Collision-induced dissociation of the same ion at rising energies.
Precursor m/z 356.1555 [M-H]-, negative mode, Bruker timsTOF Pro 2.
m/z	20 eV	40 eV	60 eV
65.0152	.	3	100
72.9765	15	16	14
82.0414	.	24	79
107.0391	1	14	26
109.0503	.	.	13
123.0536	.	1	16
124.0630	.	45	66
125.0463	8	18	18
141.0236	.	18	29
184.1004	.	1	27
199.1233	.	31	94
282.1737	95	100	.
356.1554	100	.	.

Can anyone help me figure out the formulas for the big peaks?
141.0236 C4H5N4S-, 109.0503 C4H5N4-, 72.9765 C2HOS-
What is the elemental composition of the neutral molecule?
C18H23N5OS
What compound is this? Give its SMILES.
CC(NC(=O)CSc1nc(N)cc(N)n1)c1ccc2c(c1)CCCC2
